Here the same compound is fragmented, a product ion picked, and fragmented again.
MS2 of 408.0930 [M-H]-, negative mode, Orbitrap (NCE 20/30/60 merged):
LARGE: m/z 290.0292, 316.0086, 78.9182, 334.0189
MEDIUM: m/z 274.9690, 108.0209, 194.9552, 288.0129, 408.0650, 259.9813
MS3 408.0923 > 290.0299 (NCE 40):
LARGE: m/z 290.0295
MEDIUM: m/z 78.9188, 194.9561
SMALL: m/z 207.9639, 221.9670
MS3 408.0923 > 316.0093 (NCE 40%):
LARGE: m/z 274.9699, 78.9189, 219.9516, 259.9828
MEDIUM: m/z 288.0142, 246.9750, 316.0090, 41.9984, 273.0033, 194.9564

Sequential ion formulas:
C18H23BrN3O3- -(C5H10O3)-> C13H13BrN3-
C18H23BrN3O3- -(C4H12O2)-> C14H11BrN3O-
Molecular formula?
C18H24BrN3O3
Predicted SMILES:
CC(C)(C)OC(=O)N1C2CCC(C2)C1C(=O)Nc1ccc(Br)cc1N
